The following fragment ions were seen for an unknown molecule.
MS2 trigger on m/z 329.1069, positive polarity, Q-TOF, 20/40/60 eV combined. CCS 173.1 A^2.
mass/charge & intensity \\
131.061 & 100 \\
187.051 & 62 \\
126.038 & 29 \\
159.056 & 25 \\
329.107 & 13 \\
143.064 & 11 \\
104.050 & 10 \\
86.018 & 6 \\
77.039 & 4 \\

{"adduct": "[M+H]+", "formula": "C16H16N4O2S", "smiles": "Cc1nc(CNC(=O)Cn2c(=O)cnc3ccccc32)sc1C"}
